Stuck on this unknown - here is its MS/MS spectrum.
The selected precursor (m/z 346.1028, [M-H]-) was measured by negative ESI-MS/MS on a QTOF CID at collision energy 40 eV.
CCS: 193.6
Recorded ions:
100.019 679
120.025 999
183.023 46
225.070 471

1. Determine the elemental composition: C17H18FN3O2S
2. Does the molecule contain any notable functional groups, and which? aniline nitrogen, nitrile, sulfonamide, benzene ring, aryl fluoride
3. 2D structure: CC(C)NS(=O)(=O)c1ccc(NCc2cc(C#N)ccc2F)cc1
